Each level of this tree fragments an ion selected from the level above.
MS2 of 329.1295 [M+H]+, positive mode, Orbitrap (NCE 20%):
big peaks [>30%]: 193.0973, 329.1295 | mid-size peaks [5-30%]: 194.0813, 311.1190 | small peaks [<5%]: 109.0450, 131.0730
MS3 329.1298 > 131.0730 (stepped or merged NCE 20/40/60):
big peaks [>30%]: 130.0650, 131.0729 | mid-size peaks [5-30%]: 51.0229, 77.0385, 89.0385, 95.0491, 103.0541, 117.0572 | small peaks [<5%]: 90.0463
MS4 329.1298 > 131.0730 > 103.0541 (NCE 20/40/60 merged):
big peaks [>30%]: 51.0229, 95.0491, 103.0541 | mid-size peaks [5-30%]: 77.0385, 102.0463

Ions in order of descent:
C18H18FN2O3+ -(C9H9FNO3)-> C9H9N+ -(CH2N)-> C8H7+
Based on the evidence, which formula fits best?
C18H17FN2O3
Enter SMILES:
O=C(Cc1ccc(F)cc1)NCc1ccc(C(=O)O)c(C2CC2)n1
